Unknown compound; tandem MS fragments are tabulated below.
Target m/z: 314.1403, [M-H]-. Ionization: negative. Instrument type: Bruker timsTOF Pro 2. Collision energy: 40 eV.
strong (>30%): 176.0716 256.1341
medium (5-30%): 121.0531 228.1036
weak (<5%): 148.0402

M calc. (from [M-H]-): 314.1403 + 1.0073 = 315.1476 Da
Considering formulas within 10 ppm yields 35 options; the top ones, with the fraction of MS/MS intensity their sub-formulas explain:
C11H21N7O2S -0.5 ppm, 100%
C18H21NO4 +1.6 ppm, 100%
C13H22ClN5O2 +4.4 ppm, 100%
Equal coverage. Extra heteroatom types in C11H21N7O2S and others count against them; C18H21NO4 stands (+1.6 ppm, RDBE 9).
Taking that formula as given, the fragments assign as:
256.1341 C16H18NO2-, loss of C2H2O2
228.1036 C14H14NO2-, loss of C4H6O2
176.0716 C10H10NO2-, loss of C8H10O2
148.0402 C8H6NO2-, loss of C10H14O2
121.0531 C7H7NO-, loss of C11H13O3
Annotation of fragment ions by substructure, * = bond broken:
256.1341 *Oc1ccc(NC(=O)C2CC3C=CC2CC3)c(C)c1
148.0402 *Oc1ccc(NC(*)=O)c(C)c1
121.0531 *Nc1ccc(O*)cc1C
We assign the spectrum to rac-2-{4-[(1R,2R,4R)-bicyclo[2.2.2]oct-5-ene-2-amido]-3-methylphenoxy}acetic acid, formula C18H21NO4, SMILES Cc1cc(OCC(=O)O)ccc1NC(=O)C1CC2C=CC1CC2.
